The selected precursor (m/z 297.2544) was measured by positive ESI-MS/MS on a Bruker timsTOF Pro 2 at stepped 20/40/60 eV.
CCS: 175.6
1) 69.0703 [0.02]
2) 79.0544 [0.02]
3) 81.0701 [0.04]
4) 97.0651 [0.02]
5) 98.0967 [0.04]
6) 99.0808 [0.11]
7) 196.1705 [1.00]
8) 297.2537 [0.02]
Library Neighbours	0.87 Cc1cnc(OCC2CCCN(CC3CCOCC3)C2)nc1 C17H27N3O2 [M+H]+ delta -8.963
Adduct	[M+H]+
Neutral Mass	296.2464
Formula	C17H32N2O2
Groups	amide; secondary amine
Smiles	CCN(CC)C(=O)C1(NCC2CCOCC2)CCCCC1
Name	N,N-diethyl-1-{[(oxan-4-yl)methyl]amino}cyclohexane-1-carboxamide
